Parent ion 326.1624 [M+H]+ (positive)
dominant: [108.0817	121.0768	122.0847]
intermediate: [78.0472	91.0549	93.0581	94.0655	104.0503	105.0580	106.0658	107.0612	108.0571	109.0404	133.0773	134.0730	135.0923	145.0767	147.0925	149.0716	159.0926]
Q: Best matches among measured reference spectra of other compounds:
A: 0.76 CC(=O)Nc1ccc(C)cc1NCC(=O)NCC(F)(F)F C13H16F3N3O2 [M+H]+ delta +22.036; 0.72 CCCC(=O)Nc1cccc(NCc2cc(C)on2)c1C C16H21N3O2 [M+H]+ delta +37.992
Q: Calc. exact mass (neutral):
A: 325.1539
Q: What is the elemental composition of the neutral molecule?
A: C17H19N5O2
Q: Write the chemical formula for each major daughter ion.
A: 122.0847 C7H10N2+; 121.0768 C7H9N2+; 108.0817 C7H10N+
Q: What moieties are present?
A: amide; aniline nitrogen; benzene ring; pyrazole
Q: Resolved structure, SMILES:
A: CC(=O)Nc1ccc(C)cc1NCc1cc(-c2cnn(C)c2)no1
Q: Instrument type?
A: Bruker timsTOF Pro 2
Q: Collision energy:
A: 60 eV
Q: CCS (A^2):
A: 179.8
